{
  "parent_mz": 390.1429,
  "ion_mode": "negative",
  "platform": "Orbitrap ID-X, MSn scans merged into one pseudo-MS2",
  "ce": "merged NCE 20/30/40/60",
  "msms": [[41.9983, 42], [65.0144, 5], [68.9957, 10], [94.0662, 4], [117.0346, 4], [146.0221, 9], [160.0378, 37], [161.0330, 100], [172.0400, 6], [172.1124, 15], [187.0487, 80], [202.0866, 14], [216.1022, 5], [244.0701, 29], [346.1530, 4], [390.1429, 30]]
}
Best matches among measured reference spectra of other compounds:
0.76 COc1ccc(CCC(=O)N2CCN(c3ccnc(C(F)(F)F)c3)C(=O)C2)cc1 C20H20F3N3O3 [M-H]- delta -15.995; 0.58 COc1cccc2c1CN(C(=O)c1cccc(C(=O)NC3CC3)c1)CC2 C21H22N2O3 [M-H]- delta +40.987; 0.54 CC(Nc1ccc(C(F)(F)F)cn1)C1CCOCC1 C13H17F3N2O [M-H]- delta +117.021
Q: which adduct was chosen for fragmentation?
[M-H]-
Possible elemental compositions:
C19H31Cl2NOS (-0.4 ppm), C20H20F3N3O2 (-1.5 ppm), C16H29Cl2F2NO3 (+2.4 ppm), C16H32Cl2FNO2S (-3.3 ppm); 56 CHNOPSFCl formulas within 5 ppm
Molecular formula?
C20H20F3N3O2
What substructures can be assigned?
amide, lactam, benzene ring, pyridine, piperazine, trifluoromethyl
Compound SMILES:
CCC(C(=O)N1CCN(c2ccnc(C(F)(F)F)c2)C(=O)C1)c1ccccc1
Give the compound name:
4-(2-Phenylbutanoyl)-1-[2-(trifluoromethyl)pyridin-4-yl]piperazin-2-one
